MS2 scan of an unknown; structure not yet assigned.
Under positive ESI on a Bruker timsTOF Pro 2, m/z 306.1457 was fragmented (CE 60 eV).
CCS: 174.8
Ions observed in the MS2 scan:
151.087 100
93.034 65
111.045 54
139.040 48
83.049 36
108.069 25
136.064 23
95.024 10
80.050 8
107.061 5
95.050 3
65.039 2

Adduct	[M+H]+
Formula	C15H19N3O4
Smiles	Cc1cc(CNC(=O)c2cc(C(C)(C)C)n[nH]2)oc1C(=O)O
